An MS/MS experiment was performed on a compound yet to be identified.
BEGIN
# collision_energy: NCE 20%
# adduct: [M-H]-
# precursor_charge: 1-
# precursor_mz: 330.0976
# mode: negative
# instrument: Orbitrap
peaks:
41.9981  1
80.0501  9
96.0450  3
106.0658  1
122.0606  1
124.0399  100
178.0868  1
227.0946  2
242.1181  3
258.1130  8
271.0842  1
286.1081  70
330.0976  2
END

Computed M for [M-H]-: 330.0976 + 1.0073 = 331.1049
How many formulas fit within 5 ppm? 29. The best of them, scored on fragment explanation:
C12H18ClN5O4 +0.4 ppm, 100%
C15H19F2NO3S -1.5 ppm, 100%
C17H17NO6 -2.1 ppm, 100%
C10H17N7O4S -4.2 ppm, 100%
C12H20F3NO4S -4.9 ppm, 98%
Rather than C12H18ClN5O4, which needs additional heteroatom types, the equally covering C17H17NO6 is selected (-2.1 ppm, RDBE 10).
So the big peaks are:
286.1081 C16H16NO4-, loss of carbon dioxide (CO2)
258.1130 C15H16NO3-, loss of C2O3
124.0399 C6H6NO2-, loss of C11H10O4
96.0450 C5H6NO-, loss of C12H10O5
80.0501 C5H6N-, loss of C12H10O6
Cleaved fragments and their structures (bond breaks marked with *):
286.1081 *c1oc(C(=O)NC2COc3c(cccc3OC)C2)cc1C
258.1130 *c1cccc2c1OCC(NC(=O)c1cc(C)c(*)o1)C2
124.0399 *NC(=O)c1cc(C)c(*)o1
The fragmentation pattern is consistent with COc1cccc2c1OCC(NC(=O)c1cc(C)c(C(=O)O)o1)C2, formula C17H17NO6.
